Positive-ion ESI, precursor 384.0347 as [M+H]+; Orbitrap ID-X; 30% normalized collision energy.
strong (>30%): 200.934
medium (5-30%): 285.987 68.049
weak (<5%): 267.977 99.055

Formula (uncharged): C15H15BrFN3O3. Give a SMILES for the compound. c1c(F)cc(C(=O)N2CC(O)CC2c2nnc(CC)o2)cc1Br.
